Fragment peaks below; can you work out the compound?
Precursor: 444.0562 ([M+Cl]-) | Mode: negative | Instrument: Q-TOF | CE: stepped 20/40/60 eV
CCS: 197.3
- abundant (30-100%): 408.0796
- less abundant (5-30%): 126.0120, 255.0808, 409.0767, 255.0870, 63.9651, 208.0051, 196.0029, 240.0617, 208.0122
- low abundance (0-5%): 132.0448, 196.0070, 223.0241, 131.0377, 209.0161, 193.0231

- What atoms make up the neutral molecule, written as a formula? C18H20ClN3O4S
- Output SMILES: CN(CC(=O)Nc1ccc(Cl)cc1)C(=O)c1cccc(S(=O)(=O)N(C)C)c1
